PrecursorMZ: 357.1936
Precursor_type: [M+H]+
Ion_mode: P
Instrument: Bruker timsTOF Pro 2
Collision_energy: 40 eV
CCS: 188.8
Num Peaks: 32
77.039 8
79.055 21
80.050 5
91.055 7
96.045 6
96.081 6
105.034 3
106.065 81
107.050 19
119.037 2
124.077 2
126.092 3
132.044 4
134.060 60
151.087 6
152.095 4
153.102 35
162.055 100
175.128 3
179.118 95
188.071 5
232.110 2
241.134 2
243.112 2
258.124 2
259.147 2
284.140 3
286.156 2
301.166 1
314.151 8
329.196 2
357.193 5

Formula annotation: C19H24N4O3. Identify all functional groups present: amide, pyridine, piperidine. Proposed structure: CCc1nnc(C2CCCN(C(=O)c3cc(C4CC4)[nH]c(=O)c3)C2C)o1.
